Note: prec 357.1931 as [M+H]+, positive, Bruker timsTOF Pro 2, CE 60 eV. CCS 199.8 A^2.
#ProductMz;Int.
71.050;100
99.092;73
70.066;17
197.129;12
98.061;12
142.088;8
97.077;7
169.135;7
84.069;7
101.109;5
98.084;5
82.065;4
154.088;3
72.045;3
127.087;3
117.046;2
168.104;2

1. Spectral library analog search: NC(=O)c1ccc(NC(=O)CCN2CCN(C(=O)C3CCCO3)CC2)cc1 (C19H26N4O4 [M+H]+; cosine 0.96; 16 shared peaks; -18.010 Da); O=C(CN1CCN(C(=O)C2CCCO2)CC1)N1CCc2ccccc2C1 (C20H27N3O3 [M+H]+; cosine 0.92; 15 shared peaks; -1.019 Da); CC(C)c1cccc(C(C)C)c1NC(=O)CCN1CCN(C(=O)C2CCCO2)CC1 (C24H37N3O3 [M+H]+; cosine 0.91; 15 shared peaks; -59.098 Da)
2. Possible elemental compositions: C19H24N4O3 (+2.8 ppm), C15H28F3N2O2P (+5.0 ppm), C12H29N4O6P (+9.4 ppm); 49 CHNOPSFCl formulas within 10 ppm
3. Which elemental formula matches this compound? C19H24N4O3
4. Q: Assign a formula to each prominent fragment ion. 99.092 C5H11N2+, 71.050 C4H7O+, 70.066 C4H8N+
5. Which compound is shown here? N-(4-cyanophenyl)-3-[4-(oxolane-2-carbonyl)piperazin-1-yl]propanamide
6. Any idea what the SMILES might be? N#Cc1ccc(NC(=O)CCN2CCN(C(=O)C3CCCO3)CC2)cc1
